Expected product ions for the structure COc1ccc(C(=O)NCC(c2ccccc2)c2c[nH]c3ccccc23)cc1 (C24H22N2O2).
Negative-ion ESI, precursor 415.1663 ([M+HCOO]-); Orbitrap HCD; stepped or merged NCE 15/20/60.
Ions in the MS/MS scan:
+++ (>30%): 369.1592 [C24H21N2O2-]
++ (5-30%): 41.9979 [CNO-], 44.9976, 150.0547 [C8H8NO2-]
+ (<5%): 128.0495 [C9H6N-], 205.0879
